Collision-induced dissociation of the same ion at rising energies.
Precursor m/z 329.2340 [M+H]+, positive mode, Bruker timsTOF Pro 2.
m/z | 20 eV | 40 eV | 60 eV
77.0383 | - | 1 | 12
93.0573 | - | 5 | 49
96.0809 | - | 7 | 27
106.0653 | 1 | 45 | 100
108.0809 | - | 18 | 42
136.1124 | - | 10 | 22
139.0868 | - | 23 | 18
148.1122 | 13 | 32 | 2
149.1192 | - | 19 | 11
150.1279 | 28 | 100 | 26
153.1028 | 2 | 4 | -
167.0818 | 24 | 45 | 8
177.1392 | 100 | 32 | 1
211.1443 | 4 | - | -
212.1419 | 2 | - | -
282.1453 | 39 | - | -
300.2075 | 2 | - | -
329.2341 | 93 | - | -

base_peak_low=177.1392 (C11H17N2+); base_peak_high=106.0653 (C7H8N+)
fragments: 177.1392 C11H17N2+, 150.1279 C10H16N+, 149.1192 C10H15N+, 148.1122 C10H14N+, 139.0868 C7H11N2O+, 136.1124 C9H14N+, 108.0809 C7H10N+, 106.0653 C7H8N+
formula: C19H28N4O
smiles: C(C)(C)Cc1ccc(CNCC2CCCOC2c2cn[nH]c2)cn1
name: rac-{[6-(2-methylpropyl)pyridin-3-yl]methyl}({[(2R,3S)-2-(1H-pyrazol-4-yl)oxan-3-yl]methyl})amine
